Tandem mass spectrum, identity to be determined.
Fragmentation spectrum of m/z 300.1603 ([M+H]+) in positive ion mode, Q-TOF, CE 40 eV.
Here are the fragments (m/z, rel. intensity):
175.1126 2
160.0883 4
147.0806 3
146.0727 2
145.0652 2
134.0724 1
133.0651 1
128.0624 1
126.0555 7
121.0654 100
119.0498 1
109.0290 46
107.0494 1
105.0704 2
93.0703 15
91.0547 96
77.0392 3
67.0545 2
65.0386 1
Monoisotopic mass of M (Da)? 299.1521. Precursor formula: C18H22NO3+. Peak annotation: 121.0654 C8H9O+, 109.0290 C6H5O2+, 91.0547 C7H7+. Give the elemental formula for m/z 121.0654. C8H9O+. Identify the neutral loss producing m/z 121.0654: C10H13NO2. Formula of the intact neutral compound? C18H21NO3. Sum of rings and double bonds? 9. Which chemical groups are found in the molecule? amide; methoxy; benzene ring; furan. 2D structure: COc1ccccc1C1(CNC(=O)c2occc2C)CCC1.
